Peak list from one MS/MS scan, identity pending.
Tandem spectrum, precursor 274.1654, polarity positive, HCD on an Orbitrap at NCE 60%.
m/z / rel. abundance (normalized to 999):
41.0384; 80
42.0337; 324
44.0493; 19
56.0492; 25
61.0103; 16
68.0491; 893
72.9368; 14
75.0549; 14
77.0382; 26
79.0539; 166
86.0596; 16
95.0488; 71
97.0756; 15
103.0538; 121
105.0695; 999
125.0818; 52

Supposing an [M+H]+ ion, M works out to 274.1654 - 1.0073 = 273.1581 Da.
A 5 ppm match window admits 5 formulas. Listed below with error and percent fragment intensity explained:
C14H27NS2 -1.3 ppm, 53%
C9H19F4N5 +1.7 ppm, 16%
C13H23NO5 +1.8 ppm, 56%
C14H19N5O -3.1 ppm, 99%
C6H21ClFN9 -4.1 ppm, 36%
The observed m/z 125.0818 matches C5H9N4+, which is contained in C14H19N5O and absent from C13H23NO5.
On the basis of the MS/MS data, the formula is C14H19N5O (-3.1 ppm; 8 rings and double bonds).
Subformula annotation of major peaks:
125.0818 C5H9N4+, loss of C9H11NO
105.0695 C8H9+, loss of C6H11N5O
103.0538 C8H7+, loss of C6H13N5O
79.0539 C6H7+, loss of C8H13N5O
42.0337 C2H4N+, loss of C12H16N4O
Result: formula C14H19N5O, SMILES CC(c1ccccc1)N(CC(N)=O)Cc1cn(C)nn1
